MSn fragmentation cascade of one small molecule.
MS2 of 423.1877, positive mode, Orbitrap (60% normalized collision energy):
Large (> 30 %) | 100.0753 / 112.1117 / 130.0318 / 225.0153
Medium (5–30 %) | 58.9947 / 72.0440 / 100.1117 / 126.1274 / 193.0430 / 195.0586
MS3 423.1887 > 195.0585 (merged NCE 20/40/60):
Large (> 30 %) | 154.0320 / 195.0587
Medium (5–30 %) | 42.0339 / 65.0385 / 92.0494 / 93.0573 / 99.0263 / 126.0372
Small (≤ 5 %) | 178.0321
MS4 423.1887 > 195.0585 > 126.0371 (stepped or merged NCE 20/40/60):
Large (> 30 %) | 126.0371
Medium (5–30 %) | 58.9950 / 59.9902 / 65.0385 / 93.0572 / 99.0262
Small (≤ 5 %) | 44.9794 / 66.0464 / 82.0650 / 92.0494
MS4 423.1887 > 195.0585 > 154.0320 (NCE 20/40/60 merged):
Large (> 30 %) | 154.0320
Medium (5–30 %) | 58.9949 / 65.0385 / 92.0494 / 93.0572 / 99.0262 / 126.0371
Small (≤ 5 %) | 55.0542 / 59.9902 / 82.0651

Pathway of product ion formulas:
C20H31N4O2S2+ -(C11H20N2OS)-> C9H11N2OS+ -(C3H3NO)-> C6H8NS+
C20H31N4O2S2+ -(C11H20N2OS)-> C9H11N2OS+ -(C2H3N)-> C7H8NOS+
Adduct	[M+H]+
Formula	C20H30N4O2S2
Smiles	c1(C)sc2nc(CSC(C)C(=O)NCCN3CCCC(C)C3)[nH]c(=O)c2c1C
